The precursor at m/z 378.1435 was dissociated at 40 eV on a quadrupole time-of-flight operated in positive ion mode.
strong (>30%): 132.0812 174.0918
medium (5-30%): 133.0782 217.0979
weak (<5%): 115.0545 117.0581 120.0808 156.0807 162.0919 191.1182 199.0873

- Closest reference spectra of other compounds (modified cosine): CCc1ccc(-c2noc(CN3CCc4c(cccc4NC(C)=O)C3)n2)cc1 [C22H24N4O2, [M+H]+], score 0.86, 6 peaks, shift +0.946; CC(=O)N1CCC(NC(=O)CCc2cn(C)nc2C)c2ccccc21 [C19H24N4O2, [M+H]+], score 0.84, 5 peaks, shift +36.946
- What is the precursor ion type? [M+H]+
- Neutral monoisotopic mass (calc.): 377.1351
- Which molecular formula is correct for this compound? C19H18F3N3O2
- Which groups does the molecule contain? amide; urea; benzene ring; trifluoromethyl
- Enter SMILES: N1(C(=O)Nc2ccc(C(F)(F)F)cc2)CCc2c(cccc2NC(C)=O)C1
